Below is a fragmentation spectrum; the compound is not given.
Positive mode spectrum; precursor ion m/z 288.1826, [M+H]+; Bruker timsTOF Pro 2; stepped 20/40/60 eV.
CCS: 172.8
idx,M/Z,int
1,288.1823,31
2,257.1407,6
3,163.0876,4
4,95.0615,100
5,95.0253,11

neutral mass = 287.1746
precursor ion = C15H22N5O+
fragments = 257.1407 C14H17N4O+; 163.0876 C9H11N2O+; 95.0615 C5H7N2+; 95.0253 C4H3N2O+
neutral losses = CH5N (methylamine) to 257.1407
formula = C15H21N5O
rdbe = 8
groups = amide, imidazole, pyrazole
smiles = CN(Cc1nccn1C)C(=O)c1ccn(C2CCCC2)n1
